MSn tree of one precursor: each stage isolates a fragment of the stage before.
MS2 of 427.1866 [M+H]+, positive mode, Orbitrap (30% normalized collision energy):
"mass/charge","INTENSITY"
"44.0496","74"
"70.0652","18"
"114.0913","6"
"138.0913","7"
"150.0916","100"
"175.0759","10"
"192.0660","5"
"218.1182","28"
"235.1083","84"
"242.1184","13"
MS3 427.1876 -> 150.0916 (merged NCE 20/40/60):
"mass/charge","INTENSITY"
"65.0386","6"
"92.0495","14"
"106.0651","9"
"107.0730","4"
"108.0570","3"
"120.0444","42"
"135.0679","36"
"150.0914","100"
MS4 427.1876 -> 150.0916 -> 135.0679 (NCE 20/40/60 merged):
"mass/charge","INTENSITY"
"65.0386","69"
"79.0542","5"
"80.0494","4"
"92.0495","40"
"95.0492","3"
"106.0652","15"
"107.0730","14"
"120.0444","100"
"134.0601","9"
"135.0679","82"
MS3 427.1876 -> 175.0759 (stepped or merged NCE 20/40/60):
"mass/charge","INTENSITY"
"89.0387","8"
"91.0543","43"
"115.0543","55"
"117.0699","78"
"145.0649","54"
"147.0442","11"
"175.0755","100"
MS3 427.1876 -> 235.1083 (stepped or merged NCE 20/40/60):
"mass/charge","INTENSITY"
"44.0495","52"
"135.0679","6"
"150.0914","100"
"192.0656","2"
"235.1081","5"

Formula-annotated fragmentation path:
C23H27N2O6+ -(C14H15NO5)-> C9H12NO+ -(CH3)-> C8H9NO+
C23H27N2O6+ -(C12H16N2O4)-> C11H11O2+
C23H27N2O6+ -(C11H12O3)-> C12H15N2O3+
Formula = C23H26N2O6
Smiles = COc1ccc(N2CC(CN3CCC(O)(c4ccc5c(c4)OCO5)CC3)OC2=O)cc1
Name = Panamesine
